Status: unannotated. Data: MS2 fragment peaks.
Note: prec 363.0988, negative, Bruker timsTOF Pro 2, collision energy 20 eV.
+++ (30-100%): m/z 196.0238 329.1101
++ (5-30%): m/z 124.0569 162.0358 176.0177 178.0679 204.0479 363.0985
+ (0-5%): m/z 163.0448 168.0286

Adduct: [M-H]-
Formula: C18H18F2N2O2S
Smiles: Cc1ccc(NC(=O)CSCC(=O)Nc2ccc(C)c(F)c2)cc1F
Name: N-(3-fluoro-4-methylphenyl)-2-({[(3-fluoro-4-methylphenyl)carbamoyl]methyl}sulfanyl)acetamide
